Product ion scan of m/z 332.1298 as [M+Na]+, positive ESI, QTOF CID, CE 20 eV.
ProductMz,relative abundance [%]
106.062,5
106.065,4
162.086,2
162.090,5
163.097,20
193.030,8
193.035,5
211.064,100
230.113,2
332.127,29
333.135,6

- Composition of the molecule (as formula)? C16H23NO3S
- Write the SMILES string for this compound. COc1cccc(CS(=O)C(C)C(=O)NC2CCCC2)c1
